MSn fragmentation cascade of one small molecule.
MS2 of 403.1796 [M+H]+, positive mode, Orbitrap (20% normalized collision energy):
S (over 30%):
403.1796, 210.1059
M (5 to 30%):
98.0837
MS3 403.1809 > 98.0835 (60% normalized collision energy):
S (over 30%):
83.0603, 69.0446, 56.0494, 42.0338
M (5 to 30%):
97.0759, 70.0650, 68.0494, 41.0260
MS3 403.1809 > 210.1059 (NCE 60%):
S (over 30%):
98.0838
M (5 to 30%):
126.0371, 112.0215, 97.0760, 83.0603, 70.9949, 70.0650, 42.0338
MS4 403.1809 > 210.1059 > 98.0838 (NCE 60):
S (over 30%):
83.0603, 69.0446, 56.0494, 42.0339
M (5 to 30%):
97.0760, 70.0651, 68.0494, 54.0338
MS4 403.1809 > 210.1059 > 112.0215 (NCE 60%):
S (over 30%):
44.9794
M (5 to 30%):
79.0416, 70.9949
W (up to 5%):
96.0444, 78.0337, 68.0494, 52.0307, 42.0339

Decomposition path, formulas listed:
C20H27N4O3S+ -(C15H17N2O3S)-> C5H10N2+
C20H27N4O3S+ -(C10H11NO3)-> C10H16N3S+ -(C5H6NS)-> C5H10N2+
C20H27N4O3S+ -(C10H11NO3)-> C10H16N3S+ -(C5H10N2)-> C5H6NS+
Write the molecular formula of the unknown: C20H26N4O3S. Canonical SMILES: CCOC(=O)c1ccccc1NC(=O)CN1CCN(Cc2csc(C)n2)CC1.
